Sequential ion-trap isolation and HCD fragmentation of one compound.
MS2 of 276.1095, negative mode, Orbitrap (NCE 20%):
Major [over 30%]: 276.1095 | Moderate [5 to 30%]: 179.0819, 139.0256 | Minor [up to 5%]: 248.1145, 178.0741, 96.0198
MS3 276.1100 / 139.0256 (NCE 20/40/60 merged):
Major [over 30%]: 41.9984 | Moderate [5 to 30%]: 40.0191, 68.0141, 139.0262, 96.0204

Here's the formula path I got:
C12H14N5O3-, minus C8H11NO gives C4H3N4O2-
What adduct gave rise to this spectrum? [M-H]-
Anyone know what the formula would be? C12H15N5O3
Molecular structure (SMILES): O=C(NCc1nc(=O)[nH][nH]1)c1coc(C2CCCC2)n1
